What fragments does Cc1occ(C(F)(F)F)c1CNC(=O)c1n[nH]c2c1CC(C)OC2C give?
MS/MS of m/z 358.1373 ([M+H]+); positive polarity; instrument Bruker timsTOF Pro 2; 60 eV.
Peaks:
strong (>30%): 95.030 135.056 163.037
medium (5-30%): 101.020 115.036 123.024 143.031 179.083
weak (<5%): 75.023 77.039 79.018 85.045 89.020 114.028 141.035
CCS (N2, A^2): 177.5
